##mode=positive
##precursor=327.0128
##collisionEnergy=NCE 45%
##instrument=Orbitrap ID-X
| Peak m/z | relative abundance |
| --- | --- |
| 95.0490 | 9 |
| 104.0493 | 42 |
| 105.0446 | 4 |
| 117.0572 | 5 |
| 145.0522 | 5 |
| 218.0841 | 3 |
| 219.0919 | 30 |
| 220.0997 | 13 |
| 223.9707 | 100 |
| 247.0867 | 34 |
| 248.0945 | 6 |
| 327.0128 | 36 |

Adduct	[M+H]+
Neutral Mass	326.0055
Precursor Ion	C16H12BrN2O+
Fragments	248.0945 C16H12N2O+, 247.0867 C16H11N2O+, 220.0997 C15H12N2+, 219.0919 C15H11N2+, 218.0841 C15H10N2+
Neutral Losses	Br (a bromine radical) to 248.0945, BrH (hydrogen bromide) to 247.0867
Formula	C16H11BrN2O
Rdbe	12
Groups	benzene ring; pyridine; aryl bromide
Smiles	O=c1c(Br)cc(-c2ccccn2)cn1-c1ccccc1
